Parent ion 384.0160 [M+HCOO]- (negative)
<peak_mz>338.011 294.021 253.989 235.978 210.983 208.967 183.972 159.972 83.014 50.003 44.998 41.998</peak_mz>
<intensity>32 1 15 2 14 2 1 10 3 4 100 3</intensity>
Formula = C14H11Cl2N3O3
Precursor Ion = C15H12Cl2N3O5-
Fragments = 338.011 C14H10Cl2N3O3-, 253.989 C10H6Cl2N3O-, 44.998 CHO2-
Groups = lactone, amide, benzene ring, imidazole, aryl chloride
Smiles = O=C1CC(NC(=O)c2cn(-c3ccc(Cl)c(Cl)c3)cn2)CO1
Instrument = Orbitrap ID-X, MSn scans merged into one pseudo-MS2
Collision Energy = NCE 15/20/40/60 merged
